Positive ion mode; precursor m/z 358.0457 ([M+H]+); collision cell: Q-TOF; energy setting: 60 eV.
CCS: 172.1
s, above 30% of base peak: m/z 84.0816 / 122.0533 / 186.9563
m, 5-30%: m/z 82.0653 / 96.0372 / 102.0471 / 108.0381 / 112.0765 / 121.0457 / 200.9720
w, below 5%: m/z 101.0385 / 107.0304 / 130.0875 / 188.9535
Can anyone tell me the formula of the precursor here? C15H18BrFNO3+. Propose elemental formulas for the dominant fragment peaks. 200.9720 C8H7BrF+; 186.9563 C7H5BrF+; 122.0533 C8H7F+; 108.0381 C7H5F+; 84.0816 C5H10N+. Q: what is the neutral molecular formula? C15H17BrFNO3. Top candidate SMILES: CC1(C(=O)O)CCN(C(=O)CCc2ccc(Br)cc2F)C1. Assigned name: 1-[3-(4-bromo-2-fluorophenyl)propanoyl]-3-methylpyrrolidine-3-carboxylic acid.
